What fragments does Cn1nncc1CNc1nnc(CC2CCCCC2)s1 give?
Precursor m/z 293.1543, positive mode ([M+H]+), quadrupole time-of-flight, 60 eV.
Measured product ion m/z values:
strong (>30%): 97.064 [C4H7N3+] 96.056 [C4H6N3+] 81.071 [C6H9+]
medium (5-30%): 210.106 [C10H16N3S+] 155.038 138.077 128.028 [C4H6N3S+] 123.105 122.097 99.002 [C3H3N2S+] 95.087 [C7H11+] 95.074 94.065 84.057 [C3H6N3+] 80.050 79.055
